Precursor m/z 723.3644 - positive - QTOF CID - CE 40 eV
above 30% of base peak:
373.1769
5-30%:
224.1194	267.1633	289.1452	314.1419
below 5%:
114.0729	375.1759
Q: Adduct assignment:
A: [2M+Na]+
Q: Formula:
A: C16H23FN6O2
Q: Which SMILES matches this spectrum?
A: CCc1cc(C(=O)N(C)CC2CC(F)CN2Cc2noc(C)n2)[nH]n1
